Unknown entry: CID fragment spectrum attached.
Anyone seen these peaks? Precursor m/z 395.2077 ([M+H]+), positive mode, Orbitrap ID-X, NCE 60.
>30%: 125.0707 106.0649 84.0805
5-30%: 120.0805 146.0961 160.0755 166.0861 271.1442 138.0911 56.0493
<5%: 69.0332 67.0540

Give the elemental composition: C22H26N4O3
Elucidated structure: c1cccc(N2CC(C(=O)N3CCC(Oc4ncc(CC)cn4)CC3)CC2=O)c1
